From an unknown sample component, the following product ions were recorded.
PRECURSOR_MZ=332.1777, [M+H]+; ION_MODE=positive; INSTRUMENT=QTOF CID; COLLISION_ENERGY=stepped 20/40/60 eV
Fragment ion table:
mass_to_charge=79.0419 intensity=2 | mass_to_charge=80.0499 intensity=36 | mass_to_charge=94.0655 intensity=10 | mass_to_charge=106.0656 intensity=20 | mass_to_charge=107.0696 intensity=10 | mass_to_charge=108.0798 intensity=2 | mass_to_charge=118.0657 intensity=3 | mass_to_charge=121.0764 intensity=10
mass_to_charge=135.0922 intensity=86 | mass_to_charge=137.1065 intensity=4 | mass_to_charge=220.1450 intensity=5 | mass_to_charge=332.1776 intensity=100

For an [M+H]+ ion, the uncharged species has mass 332.1777 - 1.0073 = 331.1704 Da.
formula_candidates=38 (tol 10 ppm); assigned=C18H22FN3O2; error=+2.5 ppm; rdbe=9
Consistent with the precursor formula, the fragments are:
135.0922 C8H11N2+, loss of C10H12FNO2
121.0764 C7H9N2+, loss of C11H14FNO2
106.0656 C7H8N+, loss of C11H15FN2O2
94.0655 C6H8N+, loss of C12H15FN2O2
80.0499 C5H6N+, loss of C13H17FN2O2
Match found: C18H22FN3O2 / CC(CNC(=O)N(C)C(C)c1ccncc1)Oc1ccccc1F
